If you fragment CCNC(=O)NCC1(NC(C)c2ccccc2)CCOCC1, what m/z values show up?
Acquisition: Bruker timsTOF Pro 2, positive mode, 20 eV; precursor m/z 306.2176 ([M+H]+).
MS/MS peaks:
high, over 30%: 105.0705 [C8H9+] 114.0920 [C6H12NO+] 131.1186 [C6H15N2O+] 185.1291 [C9H17N2O2+] 202.1557 [C9H20N3O2+] | mid, 5 to 30%: 97.0654 [C6H9O+] 155.1186 [C8H15N2O+] 157.0977 [C7H13N2O2+] 306.2188 [C17H28N3O2+] | low, up to 5%: 84.0814 [C5H10N+] 96.0818 [C6H10N+]
Collision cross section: 175.3
